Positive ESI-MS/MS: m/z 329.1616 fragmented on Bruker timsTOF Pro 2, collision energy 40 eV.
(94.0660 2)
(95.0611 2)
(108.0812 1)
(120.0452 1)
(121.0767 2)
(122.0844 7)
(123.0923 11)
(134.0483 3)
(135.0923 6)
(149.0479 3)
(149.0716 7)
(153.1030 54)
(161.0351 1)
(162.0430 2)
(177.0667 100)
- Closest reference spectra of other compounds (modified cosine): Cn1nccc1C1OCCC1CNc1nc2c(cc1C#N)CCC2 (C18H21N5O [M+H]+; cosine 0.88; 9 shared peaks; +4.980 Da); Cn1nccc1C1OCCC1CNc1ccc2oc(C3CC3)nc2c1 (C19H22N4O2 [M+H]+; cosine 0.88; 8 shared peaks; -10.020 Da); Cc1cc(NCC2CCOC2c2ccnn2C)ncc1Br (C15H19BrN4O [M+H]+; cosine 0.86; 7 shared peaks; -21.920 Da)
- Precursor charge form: [M+H]+
- Chemical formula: C17H20N4O3
- Which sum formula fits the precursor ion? C17H21N4O3+
- Annotate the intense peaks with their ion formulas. 177.0667 C9H9N2O2+, 153.1030 C8H13N2O+, 149.0716 C8H9N2O+, 135.0923 C8H11N2+, 134.0483 C7H6N2O+, 123.0923 C7H11N2+, 122.0844 C7H10N2+
- Structure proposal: C1CC(CNc2cccc3c2oc(=O)n3C)C(c2ccnn2C)O1
- What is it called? 3-methyl-7-({[(2R,3S)-2-(1-methyl-1H-pyrazol-5-yl)oxolan-3-yl]methyl}amino)-2,3-dihydro-1,3-benzoxazol-2-one
